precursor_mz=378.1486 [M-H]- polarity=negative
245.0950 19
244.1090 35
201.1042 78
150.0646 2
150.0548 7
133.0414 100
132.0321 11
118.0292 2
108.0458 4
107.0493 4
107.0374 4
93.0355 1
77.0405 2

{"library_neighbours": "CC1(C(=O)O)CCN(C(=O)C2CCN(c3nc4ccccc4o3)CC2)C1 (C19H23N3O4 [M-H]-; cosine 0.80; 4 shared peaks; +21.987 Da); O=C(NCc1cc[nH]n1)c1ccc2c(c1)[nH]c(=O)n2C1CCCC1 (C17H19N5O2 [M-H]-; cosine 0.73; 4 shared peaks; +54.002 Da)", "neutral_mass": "379.1532", "formula": "C21H21N3O4", "precursor_ion": "C21H20N3O4-", "smiles": "C1CN(c2nc3ccccc3o2)CCC1C(=O)OC(C(N)=O)c1ccccc1", "instrument": "Bruker timsTOF Pro 2", "collision_energy": "40 eV", "ccs": "196.3"}
